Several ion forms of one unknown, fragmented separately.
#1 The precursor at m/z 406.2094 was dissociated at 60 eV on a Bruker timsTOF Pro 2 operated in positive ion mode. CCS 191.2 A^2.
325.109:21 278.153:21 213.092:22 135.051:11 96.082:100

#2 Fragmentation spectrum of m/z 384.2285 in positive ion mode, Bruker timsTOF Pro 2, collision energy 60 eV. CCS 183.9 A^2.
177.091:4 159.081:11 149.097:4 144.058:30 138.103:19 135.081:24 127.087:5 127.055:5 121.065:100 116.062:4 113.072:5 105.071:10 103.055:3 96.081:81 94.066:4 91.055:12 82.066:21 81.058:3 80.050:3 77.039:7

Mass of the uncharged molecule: 383.2202 from 406.2094 as [M+Na]+; 383.2212 from 384.2285 as [M+H]+.
Which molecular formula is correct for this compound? C22H29N3O3
Annotated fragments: from the [M+Na]+ precursor, 278.153 C17H21NNaO+; 213.092 C14H13O2+; 96.082 C6H10N+
Best-matching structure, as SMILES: COc1ccc(CCCC(=O)N2CCC3CCC32c2nnc(C(C)C)o2)cc1
